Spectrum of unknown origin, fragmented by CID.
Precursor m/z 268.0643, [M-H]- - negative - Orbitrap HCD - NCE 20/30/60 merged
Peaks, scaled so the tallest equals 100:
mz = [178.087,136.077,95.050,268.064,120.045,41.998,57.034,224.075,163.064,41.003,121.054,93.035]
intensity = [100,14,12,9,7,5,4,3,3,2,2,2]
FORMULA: C12H15NO4S
GROUPS: carboxylic acid, amide, thioether, furan
SMILES: Cc1cc(C(=O)NC2(C(=O)O)CCSC2)c(C)o1
